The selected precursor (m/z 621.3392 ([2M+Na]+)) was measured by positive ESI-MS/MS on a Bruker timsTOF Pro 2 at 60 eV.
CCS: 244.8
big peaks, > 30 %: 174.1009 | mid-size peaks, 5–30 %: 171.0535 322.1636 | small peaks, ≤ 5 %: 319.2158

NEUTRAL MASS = 299.1746
FORMULA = C16H21N5O
FRAGMENTS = 322.1636 C16H21N5NaO+, 174.1009 C8H13N3Na+, 171.0535 C8H8N2NaO+
RDBE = 9
GROUPS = urea; pyridine; pyrrolidine; imidazole
SMILES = CC(NC(=O)N1CCC(c2nccn2C)C1)c1ccccn1
